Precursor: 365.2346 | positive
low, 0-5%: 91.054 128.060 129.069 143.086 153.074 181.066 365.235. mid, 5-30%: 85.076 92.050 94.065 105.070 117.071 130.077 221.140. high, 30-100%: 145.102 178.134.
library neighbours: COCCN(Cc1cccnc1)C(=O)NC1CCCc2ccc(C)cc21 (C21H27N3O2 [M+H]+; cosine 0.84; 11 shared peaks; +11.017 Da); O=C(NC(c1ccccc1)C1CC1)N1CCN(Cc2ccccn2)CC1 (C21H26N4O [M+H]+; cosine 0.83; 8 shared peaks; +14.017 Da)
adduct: [M+H]+
neutral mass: 364.2263
formula: C22H28N4O
precursor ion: C22H29N4O+
diagnostic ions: 91.054 = benzyl/tropylium
smiles: c1c(C)ccc2c1C(NC(=O)N1CCN(Cc3cccnc3)CC1)CCC2
name: N-(7-methyl-1,2,3,4-tetrahydronaphthalen-1-yl)-4-[(pyridin-3-yl)methyl]piperazine-1-carboxamide
instrument: Bruker timsTOF Pro 2
collision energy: stepped 20/40/60 eV
ccs: 189.1
